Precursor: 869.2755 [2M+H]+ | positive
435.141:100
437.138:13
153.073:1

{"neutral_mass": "434.1334", "formula": "C21H26N2O4S2", "groups": "amide, sulfonamide, benzene ring, morpholine, thiophene", "smiles": "O=C(NCc1ccc(S(=O)(=O)N2CCOCC2)cc1)c1cc2c(s1)CCCCC2", "instrument": "Bruker timsTOF Pro 2", "collision_energy": "40 eV", "ccs": "287.1"}
